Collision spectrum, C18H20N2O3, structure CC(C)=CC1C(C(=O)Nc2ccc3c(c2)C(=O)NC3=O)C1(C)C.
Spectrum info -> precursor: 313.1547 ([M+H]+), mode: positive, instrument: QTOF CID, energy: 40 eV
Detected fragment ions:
High [above 30% of base peak]: 161.0350	81.0706	203.0819	123.1174	189.0298	103.0186
Mid [5-30%]: 69.0705	95.0498	146.0243	83.0498	95.0862	79.0551	173.0351	109.0650	229.0975	133.0403
Collision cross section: 179.1
